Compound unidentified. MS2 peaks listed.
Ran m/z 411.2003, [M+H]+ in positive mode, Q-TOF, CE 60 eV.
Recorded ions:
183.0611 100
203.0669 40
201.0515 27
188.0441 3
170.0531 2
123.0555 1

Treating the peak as [M+H]+ leaves a neutral of 411.2003 - 1.0073 = 410.1930 Da.
Elemental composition C23H24F2N4O (+2.9 ppm, RDBE 13), picked from 109 formulas within 10 ppm.
Interpreting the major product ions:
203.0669 C13H9F2+, loss of C10H16N4O
201.0515 C13H7F2+, loss of C10H18N4O
We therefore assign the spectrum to Cc1cc(C(=O)N2CCN(C(c3ccc(F)cc3)c3ccc(F)cc3)CC2)nn1C, a compound of formula C23H24F2N4O.
